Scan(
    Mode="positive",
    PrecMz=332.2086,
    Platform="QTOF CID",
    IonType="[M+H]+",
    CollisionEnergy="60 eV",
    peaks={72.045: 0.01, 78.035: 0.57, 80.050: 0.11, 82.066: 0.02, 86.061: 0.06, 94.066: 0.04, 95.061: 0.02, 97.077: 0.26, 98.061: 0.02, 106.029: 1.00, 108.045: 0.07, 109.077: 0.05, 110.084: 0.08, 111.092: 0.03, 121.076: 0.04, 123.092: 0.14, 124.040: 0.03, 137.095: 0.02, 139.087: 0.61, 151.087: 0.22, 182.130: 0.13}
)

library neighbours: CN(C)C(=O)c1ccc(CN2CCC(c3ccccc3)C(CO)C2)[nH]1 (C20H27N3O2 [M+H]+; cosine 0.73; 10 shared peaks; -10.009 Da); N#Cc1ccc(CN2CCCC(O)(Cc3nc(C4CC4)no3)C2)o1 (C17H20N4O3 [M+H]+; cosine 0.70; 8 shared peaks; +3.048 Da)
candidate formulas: C17H25N5O2 (+1.5 ppm), C14H29N5O2S (-8.7 ppm), C12H23F2N9 (-9.4 ppm); 16 CHNOPSFCl formulas within 10 ppm
formula: C17H25N5O2
precursor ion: C17H26N5O2+
fragments: 182.130 C9H16N3O+, 151.087 C8H11N2O+, 139.087 C7H11N2O+, 123.092 C7H11N2+, 106.029 C6H4NO+, 97.077 C5H9N2+, 80.050 C5H6N+, 78.035 C5H4N+
smiles: c1(C(=O)N(C)C)ccc(CN2CCOCC2c2c(C)n[nH]c2C)[nH]1
